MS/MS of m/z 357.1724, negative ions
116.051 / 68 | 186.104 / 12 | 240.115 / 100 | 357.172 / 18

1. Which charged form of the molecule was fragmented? [M-H]-
2. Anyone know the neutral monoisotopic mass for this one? 358.1794
3. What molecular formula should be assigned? C22H22N4O
4. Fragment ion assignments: 240.115 C14H14N3O-, 186.104 C11H12N3-, 116.051 C8H6N-
5. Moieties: amide, benzene ring, indole, pyrrolidine, imidazole
6. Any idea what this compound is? 1-[2-(1H-1,3-benzodiazol-2-yl)pyrrolidin-1-yl]-3-(1H-indol-1-yl)propan-1-one
7. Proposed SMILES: O=C(CCn1ccc2ccccc21)N1CCCC1c1nc2ccccc2[nH]1
8. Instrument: Bruker timsTOF Pro 2
9. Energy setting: 20 eV
10. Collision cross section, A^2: 189.1
